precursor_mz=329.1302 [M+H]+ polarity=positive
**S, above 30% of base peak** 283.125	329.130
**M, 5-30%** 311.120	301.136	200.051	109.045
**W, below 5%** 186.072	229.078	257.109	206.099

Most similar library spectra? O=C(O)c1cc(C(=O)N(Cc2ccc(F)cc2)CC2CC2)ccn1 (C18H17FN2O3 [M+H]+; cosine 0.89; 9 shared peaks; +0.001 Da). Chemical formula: C18H17FN2O3. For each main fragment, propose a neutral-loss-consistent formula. 311.120 C18H16FN2O2+; 301.136 C17H18FN2O2+; 283.125 C17H16FN2O+; 229.078 C13H10FN2O+; 186.072 C12H9FN+; 109.045 C7H6F+. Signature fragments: 109.045 = fluorobenzyl. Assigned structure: O=C(O)c1ccnc(C(=O)N(Cc2ccc(F)cc2)CC2CC2)c1. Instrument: Bruker timsTOF Pro 2. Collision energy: 20 eV. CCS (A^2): 177.2.
